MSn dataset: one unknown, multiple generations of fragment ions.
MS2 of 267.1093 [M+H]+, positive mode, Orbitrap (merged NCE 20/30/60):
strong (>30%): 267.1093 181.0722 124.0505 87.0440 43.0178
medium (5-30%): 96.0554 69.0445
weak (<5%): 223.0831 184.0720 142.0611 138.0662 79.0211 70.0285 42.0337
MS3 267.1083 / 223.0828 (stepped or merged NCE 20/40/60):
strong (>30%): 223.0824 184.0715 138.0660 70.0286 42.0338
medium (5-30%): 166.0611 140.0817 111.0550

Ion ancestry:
C11H15N4O4+, minus C2H4O gives C9H11N4O3+
- Elemental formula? C11H14N4O4
- To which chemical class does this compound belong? Purines and purine derivatives
- Structural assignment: n1(C)c(=O)n(C)c(=O)c2c1ncn2CC1OCCO1
- Library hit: Doxofylline
